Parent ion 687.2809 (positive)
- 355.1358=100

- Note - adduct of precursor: [2M+Na]+
- What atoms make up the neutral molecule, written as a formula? C14H19F3N4O2
- Instrument: Bruker timsTOF Pro 2
- Energy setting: 20 eV
- Collision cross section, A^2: 251.7
